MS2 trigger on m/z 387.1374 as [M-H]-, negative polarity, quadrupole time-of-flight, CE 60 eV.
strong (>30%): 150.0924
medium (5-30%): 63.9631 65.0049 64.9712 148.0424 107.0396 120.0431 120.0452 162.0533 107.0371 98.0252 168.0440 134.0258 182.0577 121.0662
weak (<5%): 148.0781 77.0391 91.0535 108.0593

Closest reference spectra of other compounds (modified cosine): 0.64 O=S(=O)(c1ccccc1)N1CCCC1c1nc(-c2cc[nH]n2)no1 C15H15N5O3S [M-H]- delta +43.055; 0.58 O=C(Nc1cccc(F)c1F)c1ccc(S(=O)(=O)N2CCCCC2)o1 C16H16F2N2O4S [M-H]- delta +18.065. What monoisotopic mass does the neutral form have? 388.1457. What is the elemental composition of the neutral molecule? C20H24N2O4S. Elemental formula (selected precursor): C20H23N2O4S-. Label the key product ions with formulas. 148.0424 C5H10NO2S-; 107.0396 C3H9NOS-; 65.0049 C4HO-; 64.9712 HO2S-; 63.9631 O2S-. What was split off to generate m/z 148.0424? C15H13NO2. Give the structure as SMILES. O=C(NC1(c2ccccc2)CCC1)c1ccc(S(=O)(=O)N2CCCCC2)o1.
